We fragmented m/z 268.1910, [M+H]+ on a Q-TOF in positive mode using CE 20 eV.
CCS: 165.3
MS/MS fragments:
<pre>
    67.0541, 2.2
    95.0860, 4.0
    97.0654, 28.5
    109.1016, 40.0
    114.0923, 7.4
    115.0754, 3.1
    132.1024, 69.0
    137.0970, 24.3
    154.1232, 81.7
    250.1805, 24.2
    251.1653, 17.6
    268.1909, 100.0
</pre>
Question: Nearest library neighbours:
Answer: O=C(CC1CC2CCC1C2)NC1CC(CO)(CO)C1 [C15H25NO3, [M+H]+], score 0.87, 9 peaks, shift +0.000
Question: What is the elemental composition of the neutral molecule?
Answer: C15H25NO3
Question: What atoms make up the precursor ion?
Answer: C15H26NO3+
Question: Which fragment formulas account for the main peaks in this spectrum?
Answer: 154.1232 C9H16NO+, 137.0970 C9H13O+, 132.1024 C6H14NO2+, 109.1016 C8H13+, 97.0654 C6H9O+
Question: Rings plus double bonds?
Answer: 4
Question: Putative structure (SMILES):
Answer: O=C(CC1CC2CCC1C2)NC1(CO)CCOCC1
